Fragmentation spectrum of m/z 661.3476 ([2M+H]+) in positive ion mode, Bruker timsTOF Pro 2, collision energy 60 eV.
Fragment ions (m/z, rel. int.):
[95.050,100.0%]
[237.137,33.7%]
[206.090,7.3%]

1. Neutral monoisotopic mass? 330.1692
2. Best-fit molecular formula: C17H22N4O3
3. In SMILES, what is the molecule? O=C(C1CC(=O)N(C)C1c1nccn1C)N(C)Cc1ccc(C)o1
